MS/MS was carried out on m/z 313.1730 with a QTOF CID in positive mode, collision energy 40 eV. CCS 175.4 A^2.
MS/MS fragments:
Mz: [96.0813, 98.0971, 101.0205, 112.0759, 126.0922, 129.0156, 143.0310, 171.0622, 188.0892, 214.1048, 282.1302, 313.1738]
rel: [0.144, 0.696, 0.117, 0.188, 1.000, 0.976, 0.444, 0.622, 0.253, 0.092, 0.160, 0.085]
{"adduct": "[M+H]+", "neutral_mass": "312.1649", "precursor_ion": "C16H23F2N2O2+", "fragments": "282.1302 C15H18F2NO2+; 188.0892 C9H12F2NO+; 171.0622 C9H9F2O+; 143.0310 C7H5F2O+; 129.0156 C6H3F2O+; 126.0922 C7H12NO+; 112.0759 C6H10NO+; 98.0971 C6H12N+", "formula": "C16H22F2N2O2", "groups": "amide; tertiary amine; benzene ring; pyrrolidine; aryl fluoride", "smiles": "CC(COc1ccc(F)cc1F)NC(=O)C1CCN(C)C1C"}
